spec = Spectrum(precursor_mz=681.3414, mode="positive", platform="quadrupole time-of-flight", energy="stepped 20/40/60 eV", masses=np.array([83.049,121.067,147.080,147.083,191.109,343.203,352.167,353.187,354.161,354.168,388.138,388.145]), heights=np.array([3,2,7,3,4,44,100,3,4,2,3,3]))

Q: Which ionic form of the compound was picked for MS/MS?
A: [2M+Na]+
Q: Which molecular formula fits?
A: C15H27N3O3S
Q: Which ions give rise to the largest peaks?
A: 352.167 C15H27N3NaO3S+, 83.049 C5H7O+
Q: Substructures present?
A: sulfonamide, urea, piperidine
Q: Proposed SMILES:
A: C=CC1CCN(C(=O)NCC2CCN(S(C)(=O)=O)CC2)CC1
